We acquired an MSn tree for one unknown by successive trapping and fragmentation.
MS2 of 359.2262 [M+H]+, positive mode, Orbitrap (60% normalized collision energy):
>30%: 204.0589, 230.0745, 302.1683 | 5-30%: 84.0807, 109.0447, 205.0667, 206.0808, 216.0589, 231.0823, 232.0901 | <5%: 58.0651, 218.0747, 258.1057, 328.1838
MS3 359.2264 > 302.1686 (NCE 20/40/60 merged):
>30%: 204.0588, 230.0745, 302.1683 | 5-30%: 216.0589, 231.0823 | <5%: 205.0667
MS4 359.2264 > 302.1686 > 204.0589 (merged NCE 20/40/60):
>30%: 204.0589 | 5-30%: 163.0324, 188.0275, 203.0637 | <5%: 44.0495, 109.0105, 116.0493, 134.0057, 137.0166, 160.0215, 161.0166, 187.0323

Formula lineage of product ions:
C20H31N4S+ -(C3H7N)-> C17H24N3S+ -(C7H14)-> C10H10N3S+
{"formula": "C20H30N4S", "smiles": "CCC(C)(C)C1CCc2sc3ncnc(N4CCN(C)CC4)c3c2C1", "name": "4-(4-methyl-1-piperazinyl)-6-tert-pentyl-5,6,7,8-tetrahydro[1]benzothieno[2,3-d]pyrimidine"}
